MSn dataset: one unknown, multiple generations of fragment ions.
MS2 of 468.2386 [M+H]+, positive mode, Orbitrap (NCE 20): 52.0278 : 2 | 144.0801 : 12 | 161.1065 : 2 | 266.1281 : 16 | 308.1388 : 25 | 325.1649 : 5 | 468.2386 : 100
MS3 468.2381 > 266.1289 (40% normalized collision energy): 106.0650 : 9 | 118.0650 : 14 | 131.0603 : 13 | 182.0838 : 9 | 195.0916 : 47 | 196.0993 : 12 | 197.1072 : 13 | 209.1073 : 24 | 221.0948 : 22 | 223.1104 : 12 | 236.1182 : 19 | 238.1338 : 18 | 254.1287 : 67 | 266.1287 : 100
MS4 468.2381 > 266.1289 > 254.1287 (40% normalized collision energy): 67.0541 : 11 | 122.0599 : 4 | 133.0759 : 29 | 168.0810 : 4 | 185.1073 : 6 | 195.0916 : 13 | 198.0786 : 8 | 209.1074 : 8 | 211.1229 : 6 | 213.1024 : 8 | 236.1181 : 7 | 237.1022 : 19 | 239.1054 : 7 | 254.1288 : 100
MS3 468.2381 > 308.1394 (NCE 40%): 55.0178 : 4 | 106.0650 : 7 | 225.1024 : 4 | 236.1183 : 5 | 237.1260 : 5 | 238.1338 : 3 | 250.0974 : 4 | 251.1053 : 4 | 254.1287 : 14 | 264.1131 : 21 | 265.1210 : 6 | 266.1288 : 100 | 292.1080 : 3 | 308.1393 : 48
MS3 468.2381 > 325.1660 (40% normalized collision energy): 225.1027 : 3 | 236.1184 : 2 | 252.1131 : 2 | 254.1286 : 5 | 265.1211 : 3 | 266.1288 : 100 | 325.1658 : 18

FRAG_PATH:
C28H30N5O2+ -(C12H14N2O)-> C16H16N3O+ -(C)-> C15H16N3O+
C28H30N5O2+ -(C10H12N2)-> C18H18N3O2+
C28H30N5O2+ -(C10H9N)-> C18H21N4O2+
1. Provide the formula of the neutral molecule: C28H29N5O2
2. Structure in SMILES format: COc1nc2c(c(C)nn2-c2ccccc2)c(C)c1CCC(=O)NCCc1c[nH]c2ccccc12
3. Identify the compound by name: N-[2-(1H-INDOL-3-YL)ETHYL]-3-{6-METHOXY-3,4-DIMETHYL-1-PHENYL-1H-PYRAZOLO[3,4-B]PYRIDIN-5-YL}PROPANAMIDE
